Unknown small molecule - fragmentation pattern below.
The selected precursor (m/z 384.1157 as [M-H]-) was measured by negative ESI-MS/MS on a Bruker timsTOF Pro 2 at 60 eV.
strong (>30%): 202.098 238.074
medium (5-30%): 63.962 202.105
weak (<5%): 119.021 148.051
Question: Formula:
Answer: C17H24ClN3O3S
Question: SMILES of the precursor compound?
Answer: c1nc(NCC2CCCS(=O)(=O)C2)c(Cl)cc1C(=O)N1CCCCC1
Question: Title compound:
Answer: 3-({[3-chloro-5-(piperidine-1-carbonyl)pyridin-2-yl]amino}methyl)-1lambda6-thiane-1,1-dione
